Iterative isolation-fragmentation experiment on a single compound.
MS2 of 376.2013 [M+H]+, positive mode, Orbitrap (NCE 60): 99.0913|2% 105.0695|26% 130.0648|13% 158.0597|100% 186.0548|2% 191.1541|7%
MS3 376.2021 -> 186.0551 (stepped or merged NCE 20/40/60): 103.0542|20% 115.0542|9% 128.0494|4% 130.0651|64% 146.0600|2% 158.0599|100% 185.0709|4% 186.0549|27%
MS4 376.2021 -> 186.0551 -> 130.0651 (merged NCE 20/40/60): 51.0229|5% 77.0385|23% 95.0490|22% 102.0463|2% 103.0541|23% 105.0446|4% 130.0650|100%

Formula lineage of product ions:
C23H26N3O2+ -(C12H18N2)-> C11H8NO2+ -(C2O2)-> C9H8N+
Q: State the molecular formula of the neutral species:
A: C23H25N3O2
Q: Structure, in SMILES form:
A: c1c(CC(=O)N2CCN(CCc3ccccc3)CC2)c(=O)[nH]c2ccccc12
